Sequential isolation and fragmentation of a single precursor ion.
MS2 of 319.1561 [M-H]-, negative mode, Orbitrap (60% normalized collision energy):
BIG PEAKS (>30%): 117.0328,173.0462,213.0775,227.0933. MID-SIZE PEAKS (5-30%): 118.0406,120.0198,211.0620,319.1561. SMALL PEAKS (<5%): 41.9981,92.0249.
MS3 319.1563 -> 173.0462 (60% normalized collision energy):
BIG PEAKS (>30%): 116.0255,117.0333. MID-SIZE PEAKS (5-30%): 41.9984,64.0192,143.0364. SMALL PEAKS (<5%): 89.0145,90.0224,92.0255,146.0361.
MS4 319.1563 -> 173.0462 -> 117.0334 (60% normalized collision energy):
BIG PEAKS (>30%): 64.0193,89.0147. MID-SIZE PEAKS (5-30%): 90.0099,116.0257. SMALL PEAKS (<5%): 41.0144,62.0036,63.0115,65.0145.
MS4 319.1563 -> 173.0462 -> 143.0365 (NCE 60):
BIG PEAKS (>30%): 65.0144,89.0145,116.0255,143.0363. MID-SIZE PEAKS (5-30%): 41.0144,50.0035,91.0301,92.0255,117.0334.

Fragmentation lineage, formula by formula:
C19H19N4O- -(C11H14)-> C8H5N4O- -(C2H2NO)-> C6H3N3-
C19H19N4O- -(C11H14)-> C8H5N4O- -(CH2O)-> C7H3N4-
formula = C19H20N4O
smiles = c1(C2CCN(C(=O)c3cnc4nc[nH]c4c3)CC2C)ccccc1
